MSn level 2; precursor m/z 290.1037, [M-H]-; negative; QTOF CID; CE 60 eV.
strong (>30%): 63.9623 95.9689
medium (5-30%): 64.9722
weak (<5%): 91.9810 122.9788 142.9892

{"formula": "C13H19F2NO2S", "smiles": "Cc1c(C)c(C)c(S(=O)(=O)NCC(F)F)c(C)c1C"}
